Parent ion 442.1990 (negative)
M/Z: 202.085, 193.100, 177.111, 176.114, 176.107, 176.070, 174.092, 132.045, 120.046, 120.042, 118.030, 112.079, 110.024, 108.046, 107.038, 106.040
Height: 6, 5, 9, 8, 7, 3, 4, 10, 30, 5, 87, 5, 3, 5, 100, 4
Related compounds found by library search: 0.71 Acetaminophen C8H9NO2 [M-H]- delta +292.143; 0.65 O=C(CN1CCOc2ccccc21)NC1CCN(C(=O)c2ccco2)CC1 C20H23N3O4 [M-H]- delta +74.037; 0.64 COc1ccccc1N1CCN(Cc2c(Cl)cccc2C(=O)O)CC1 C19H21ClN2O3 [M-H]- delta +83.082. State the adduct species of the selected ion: [M+HCOO]-. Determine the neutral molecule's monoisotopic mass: 397.2002. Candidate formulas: C17H30F3N3O2S (-0.7 ppm), C22H27N3O4 (+1.6 ppm), C20H32FN3S2 (-3.5 ppm); 72 CHNOPSFCl formulas within 10 ppm. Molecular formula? C22H27N3O4. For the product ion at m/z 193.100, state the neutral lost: C13H15NO4. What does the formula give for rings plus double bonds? 11. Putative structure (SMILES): CCC1CN(CC(=O)NC2CCN(C(=O)c3ccco3)CC2)c2ccccc2O1. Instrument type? Bruker timsTOF Pro 2. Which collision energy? 60 eV. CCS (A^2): 210.2.
